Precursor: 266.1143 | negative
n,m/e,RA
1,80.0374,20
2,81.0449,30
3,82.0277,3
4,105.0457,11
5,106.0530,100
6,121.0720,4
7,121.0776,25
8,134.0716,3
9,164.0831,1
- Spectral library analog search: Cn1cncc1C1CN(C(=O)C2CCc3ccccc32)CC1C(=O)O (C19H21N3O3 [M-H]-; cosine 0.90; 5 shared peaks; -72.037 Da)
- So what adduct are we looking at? [M-H]-
- Which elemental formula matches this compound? C12H17N3O4
- Determine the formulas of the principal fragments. 121.0776 C7H9N2-, 105.0457 C6H5N2-, 81.0449 C4H5N2-
- Predicted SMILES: C1(C(=O)O)CC(=O)N(CCOC)C1c1nccn1C
- Instrument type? Bruker timsTOF Pro 2
- Energy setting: 40 eV
- CCS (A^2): 173.7
